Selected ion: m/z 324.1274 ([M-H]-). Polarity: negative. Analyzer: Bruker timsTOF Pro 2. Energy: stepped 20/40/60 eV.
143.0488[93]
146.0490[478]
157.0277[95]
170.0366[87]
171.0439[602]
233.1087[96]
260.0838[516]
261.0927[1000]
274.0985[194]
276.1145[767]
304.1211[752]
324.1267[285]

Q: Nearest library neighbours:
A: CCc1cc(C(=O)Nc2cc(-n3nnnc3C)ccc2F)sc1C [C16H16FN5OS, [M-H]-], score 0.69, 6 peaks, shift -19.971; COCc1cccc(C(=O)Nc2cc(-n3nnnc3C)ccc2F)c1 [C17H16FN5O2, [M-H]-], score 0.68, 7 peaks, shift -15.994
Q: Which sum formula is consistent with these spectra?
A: C17H16FN5O
Q: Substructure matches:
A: amide, benzene ring, aryl fluoride
Q: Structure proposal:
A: CCc1ccc(C(=O)Nc2cc(-n3nnnc3C)ccc2F)cc1
